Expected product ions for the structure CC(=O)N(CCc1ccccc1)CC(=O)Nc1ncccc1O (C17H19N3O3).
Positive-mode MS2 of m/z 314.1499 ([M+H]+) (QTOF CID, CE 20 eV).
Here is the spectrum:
  105.070   5
  111.056   8
  134.097   10
  153.066   7
  176.108   96
  204.103   100
  296.140   8
CCS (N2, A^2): 167.0
